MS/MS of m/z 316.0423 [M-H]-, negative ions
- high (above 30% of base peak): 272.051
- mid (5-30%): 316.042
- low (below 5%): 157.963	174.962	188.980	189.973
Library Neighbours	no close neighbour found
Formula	C13H16ClNO4S
Smiles	CCC1C(C(=O)O)CCN1S(=O)(=O)c1cccc(Cl)c1
Instrument	Bruker timsTOF Pro 2
Collision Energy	20 eV
Ccs	174.4
